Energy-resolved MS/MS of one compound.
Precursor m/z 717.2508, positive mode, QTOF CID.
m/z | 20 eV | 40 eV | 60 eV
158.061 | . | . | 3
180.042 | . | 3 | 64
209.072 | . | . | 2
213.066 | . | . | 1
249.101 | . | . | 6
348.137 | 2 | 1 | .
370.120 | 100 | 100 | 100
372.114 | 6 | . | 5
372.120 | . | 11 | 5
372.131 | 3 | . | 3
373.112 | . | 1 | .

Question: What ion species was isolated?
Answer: [2M+Na]+
Question: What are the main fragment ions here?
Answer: 180.042 C10H7NNaO+
Question: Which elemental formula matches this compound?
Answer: C17H21N3O3S
Question: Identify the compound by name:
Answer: N-cyclopropyl-1-[(2-oxo-1,2-dihydroquinolin-3-yl)methyl]pyrrolidine-3-sulfonamide
Question: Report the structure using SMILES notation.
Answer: O=c1[nH]c2ccccc2cc1CN1CCC(S(=O)(=O)NC2CC2)C1
